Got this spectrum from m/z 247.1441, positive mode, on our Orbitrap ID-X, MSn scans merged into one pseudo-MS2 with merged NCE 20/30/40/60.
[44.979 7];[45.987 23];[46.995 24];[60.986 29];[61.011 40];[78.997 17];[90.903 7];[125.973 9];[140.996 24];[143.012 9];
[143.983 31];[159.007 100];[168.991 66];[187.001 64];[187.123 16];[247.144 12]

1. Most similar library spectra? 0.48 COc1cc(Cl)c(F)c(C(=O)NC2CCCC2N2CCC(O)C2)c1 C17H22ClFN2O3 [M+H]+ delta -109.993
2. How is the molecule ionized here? [M+H-H2O]+
3. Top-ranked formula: C14H20N2O3
4. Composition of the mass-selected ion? C14H19N2O2+
5. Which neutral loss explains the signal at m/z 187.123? C2H4O2
6. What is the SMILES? COC(=O)c1cccc(N(C)CC2CCCC2O)n1
